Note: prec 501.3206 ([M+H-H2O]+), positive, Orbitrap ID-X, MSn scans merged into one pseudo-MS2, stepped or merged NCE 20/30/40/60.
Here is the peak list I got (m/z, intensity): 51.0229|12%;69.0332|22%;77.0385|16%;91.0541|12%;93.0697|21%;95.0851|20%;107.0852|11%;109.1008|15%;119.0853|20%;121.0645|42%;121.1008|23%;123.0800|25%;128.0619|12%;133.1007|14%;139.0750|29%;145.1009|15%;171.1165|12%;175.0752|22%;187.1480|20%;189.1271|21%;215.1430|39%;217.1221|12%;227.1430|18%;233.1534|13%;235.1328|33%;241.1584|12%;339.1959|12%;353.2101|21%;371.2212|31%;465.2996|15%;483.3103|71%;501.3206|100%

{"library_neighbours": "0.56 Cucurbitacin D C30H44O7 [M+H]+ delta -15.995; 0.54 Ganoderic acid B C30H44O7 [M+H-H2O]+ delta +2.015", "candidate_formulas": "C24H47FN6OS2 (+0.4 ppm), C30H46O7 (-0.9 ppm), C26H42F4N4O2 (-1.0 ppm), C28H45F3O5 (+3.8 ppm), C22H47FN2O10 (+4.7 ppm); 67 CHNOPSFCl formulas within 5 ppm", "formula": "C30H46O7", "fragments": "483.3103 C30H43O5+, 215.1430 C15H19O+, 121.0645 C8H9O+", "smiles": "CC(CC(=O)CC(C)C1CC(O)C2(C)C3=C(C(=O)CC12C)C1(C)CCC(O)C(C)(C)C1CC3O)C(=O)O", "name": "Ganoderic Acid C2", "reported_from": "Ganoderma lucidum"}
